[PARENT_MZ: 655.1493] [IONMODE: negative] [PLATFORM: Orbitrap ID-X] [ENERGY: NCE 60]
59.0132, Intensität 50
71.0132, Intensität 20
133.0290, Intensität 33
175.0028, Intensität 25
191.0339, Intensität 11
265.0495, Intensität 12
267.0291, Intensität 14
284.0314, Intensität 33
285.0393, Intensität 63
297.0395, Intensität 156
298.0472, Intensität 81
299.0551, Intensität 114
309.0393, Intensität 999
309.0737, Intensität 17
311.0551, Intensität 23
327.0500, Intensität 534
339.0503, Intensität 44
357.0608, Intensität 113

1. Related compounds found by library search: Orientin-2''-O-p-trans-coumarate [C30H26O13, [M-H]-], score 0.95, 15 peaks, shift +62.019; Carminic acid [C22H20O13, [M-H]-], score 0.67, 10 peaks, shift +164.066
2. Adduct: [M+HCOO]-
3. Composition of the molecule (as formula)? C27H30O16
4. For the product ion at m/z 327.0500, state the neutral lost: C11H20O11
5. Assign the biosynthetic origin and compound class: Shikimates and Phenylpropanoids; Flavonoids
6. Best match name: 2''-O-beta-L-galactopyranosylorientin
7. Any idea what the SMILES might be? O=c1cc(-c2ccc(O)c(O)c2)oc2c(C3OC(CO)C(O)C(O)C3OC3OC(CO)C(O)C(O)C3O)c(O)cc(O)c12
8. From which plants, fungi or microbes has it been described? Trollius ledebouri, Cannabis sativa
